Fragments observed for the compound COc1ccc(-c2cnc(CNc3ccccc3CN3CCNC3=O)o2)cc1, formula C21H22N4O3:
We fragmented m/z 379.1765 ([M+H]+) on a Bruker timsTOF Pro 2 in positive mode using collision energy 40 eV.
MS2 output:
{99.0558,"6"  118.0655,"9"  133.0653,"100"  135.0445,"3"  157.0765,"4"  176.0710,"7"  188.0711,"39"  293.1283,"6"}
CCS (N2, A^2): 194.1
